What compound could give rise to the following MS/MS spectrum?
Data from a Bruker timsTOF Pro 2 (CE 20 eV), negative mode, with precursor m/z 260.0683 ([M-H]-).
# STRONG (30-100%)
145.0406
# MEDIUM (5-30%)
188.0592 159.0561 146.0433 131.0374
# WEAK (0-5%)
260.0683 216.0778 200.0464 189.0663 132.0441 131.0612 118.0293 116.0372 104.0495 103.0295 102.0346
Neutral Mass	261.0750
Formula	C12H11N3O4
Rdbe	9
Groups	carboxylic acid; amide; pyridine
Smiles	CN(CC(=O)O)C(=O)c1cc(-c2ccncc2)on1
